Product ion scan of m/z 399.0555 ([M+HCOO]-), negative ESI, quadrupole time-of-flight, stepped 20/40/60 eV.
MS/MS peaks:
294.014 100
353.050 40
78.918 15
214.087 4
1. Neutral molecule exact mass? 354.0579
2. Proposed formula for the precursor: C16H20BrN2O5-
3. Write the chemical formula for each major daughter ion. 353.050 C15H18BrN2O3-, 294.014 C13H13BrNO2-, 214.087 C13H12NO2-, 78.918 Br-
4. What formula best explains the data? C15H19BrN2O3
5. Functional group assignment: amide; alcohol; benzene ring; piperidine; aryl bromide
6. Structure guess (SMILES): C1(O)(CC(N)=O)CCCN(C(=O)c2cc(C)cc(Br)c2)C1
